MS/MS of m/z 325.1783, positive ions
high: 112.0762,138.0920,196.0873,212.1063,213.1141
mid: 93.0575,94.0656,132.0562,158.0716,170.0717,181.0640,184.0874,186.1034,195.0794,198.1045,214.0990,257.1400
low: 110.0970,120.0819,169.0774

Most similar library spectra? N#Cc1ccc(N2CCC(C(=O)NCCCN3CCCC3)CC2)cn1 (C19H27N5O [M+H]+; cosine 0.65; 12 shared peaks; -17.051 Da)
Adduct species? [M+H]+
Formula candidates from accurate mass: C16H33ClS2 (-0.6 ppm), C14H29O6P (+2.6 ppm), C17H20N6O (+3.6 ppm); 33 CHNOPSFCl formulas within 10 ppm
Give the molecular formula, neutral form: C17H20N6O
Rings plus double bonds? 11
SMILES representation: N#Cc1ccc(N2CCC(C(=O)NCCn3ccnc3)CC2)nc1
Which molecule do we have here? 1-(5-cyanopyridin-2-yl)-N-[2-(1H-imidazol-1-yl)ethyl]piperidine-4-carboxamide
Instrument: Bruker timsTOF Pro 2
Which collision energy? 40 eV
CCS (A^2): 172.2
